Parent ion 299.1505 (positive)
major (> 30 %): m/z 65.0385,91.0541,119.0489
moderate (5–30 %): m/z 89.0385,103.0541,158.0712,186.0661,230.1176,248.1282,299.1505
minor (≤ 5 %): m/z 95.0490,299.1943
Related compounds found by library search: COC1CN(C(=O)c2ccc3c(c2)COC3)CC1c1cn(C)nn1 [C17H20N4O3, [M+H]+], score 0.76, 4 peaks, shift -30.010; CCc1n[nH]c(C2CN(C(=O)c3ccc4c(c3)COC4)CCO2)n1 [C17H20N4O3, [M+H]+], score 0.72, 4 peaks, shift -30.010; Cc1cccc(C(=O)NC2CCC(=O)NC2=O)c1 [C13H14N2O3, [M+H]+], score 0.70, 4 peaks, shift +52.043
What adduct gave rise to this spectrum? [M+H]+
Determine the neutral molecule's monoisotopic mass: 298.1430
Predicted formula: C16H18N4O2
Write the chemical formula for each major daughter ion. 119.0489 C8H7O+, 91.0541 C7H7+, 65.0385 C5H5+
Elucidated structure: O=C(c1cccc(Cn2ccnn2)c1)N1CC2COCC2C1
Which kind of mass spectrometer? Orbitrap ID-X, MSn scans merged into one pseudo-MS2
CE: NCE 20/30/40/60 merged
